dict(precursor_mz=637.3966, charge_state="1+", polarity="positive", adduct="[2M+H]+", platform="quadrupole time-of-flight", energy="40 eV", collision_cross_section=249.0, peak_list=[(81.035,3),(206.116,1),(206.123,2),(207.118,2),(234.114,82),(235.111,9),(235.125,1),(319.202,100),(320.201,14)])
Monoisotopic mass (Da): 318.1943
Which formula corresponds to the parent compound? C18H26N2O3
Proposed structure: O=C(c1ccc(CN2CCCCC2)o1)N1CCOC2CCCC21
